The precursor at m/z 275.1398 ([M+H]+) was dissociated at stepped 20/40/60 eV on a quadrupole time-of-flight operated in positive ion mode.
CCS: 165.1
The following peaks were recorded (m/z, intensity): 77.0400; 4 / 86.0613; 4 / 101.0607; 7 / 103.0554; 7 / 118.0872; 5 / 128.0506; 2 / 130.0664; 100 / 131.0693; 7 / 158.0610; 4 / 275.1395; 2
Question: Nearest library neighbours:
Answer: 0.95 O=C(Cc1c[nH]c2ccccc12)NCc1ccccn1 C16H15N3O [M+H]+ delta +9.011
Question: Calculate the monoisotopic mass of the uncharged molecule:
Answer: 274.1317
Question: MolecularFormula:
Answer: C15H18N2O3
Question: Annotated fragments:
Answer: 158.0610 C10H8NO+, 130.0664 C9H8N+, 118.0872 C5H12NO2+, 101.0607 C5H9O2+, 86.0613 C4H8NO+, 77.0400 C6H5+
Question: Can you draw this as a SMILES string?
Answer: COC(=O)CCCNC(=O)Cc1c[nH]c2ccccc12
